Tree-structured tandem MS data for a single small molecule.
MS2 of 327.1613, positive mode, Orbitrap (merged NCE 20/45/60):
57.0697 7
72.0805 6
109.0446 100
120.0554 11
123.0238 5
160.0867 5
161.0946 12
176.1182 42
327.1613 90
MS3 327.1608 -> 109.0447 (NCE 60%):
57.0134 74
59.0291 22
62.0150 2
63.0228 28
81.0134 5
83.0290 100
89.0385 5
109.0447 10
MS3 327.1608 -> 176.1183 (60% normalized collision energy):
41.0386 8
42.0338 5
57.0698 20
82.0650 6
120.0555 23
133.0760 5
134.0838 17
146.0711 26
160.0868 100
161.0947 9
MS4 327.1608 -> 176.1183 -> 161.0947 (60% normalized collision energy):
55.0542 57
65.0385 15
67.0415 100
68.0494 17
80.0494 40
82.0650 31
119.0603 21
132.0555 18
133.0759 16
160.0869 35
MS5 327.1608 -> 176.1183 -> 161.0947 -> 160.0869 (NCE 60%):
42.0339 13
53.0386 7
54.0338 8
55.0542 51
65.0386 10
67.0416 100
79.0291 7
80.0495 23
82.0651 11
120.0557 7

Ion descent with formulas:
C18H20FN4O+ -(C11H14N4O)-> C7H6F+
C18H20FN4O+ -(C8H6FNO)-> C10H14N3+ -(CH3)-> C9H11N3+ -(H)-> C9H10N3+
adduct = [M+H]+
formula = C18H19FN4O
smiles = CC(C)(C)c1cn2nc(C(=O)NCc3ccccc3F)ccc2n1
